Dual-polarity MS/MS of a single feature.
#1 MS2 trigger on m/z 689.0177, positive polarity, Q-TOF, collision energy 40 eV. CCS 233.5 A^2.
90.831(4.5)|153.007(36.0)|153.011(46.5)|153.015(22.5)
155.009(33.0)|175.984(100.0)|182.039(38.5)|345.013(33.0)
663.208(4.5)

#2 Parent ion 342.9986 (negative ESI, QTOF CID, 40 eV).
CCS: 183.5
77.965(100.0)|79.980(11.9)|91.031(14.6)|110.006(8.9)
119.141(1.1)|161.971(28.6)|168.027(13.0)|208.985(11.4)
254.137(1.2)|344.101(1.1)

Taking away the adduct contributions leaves 344.0052 from 689.0177 as [2M+H]+; 344.0059 from 342.9986 as [M-H]-.
Q: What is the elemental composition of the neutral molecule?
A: C13H13ClN2O3S2
Q: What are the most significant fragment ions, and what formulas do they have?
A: from the [2M+H]+ precursor, 345.013 C13H14ClN2O3S2+; 175.984 C5H6NO2S2+; 153.011 C8H6ClO+
Q: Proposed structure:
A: Cc1c(Cl)cccc1C(=O)NCc1ccc(S(N)(=O)=O)s1
Q: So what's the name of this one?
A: 3-chloro-2-methyl-N-[(5-sulfamoylthiophen-2-yl)methyl]benzamide
